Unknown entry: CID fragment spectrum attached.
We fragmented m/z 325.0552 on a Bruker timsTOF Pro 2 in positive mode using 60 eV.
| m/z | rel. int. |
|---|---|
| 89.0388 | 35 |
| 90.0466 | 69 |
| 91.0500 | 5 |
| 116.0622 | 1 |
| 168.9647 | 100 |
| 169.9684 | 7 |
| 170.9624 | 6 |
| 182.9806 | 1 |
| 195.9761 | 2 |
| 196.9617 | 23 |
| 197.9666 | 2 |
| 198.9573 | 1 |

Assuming [M+H]+, what neutral mass results? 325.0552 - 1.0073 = 324.0479 Da.
Allowing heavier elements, C14H17BrN2O2 fits at +1.8 ppm (RDBE 7).
Main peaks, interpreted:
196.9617 C8H6BrO+, loss of C6H12N2O
168.9647 C7H6Br+, loss of C7H12N2O2
90.0466 C7H6+, loss of C7H12BrN2O2
89.0388 C7H5+, loss of C7H13BrN2O2
Bond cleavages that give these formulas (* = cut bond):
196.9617 *C(=O)c1cc(C)cc(Br)c1
168.9647 *c1cc(C)cc(Br)c1
90.0466 *c1cc(*)cc(C)c1
89.0388 *c1cc(*)cc(C)c1
The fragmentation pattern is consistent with Cc1cc(Br)cc(C(=O)NC2CCC(=O)N(C)C2)c1, formula C14H17BrN2O2.
